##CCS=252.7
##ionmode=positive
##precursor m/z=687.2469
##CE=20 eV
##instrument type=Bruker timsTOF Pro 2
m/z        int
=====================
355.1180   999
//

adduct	[2M+Na]+
formula	C16H17FN4O3
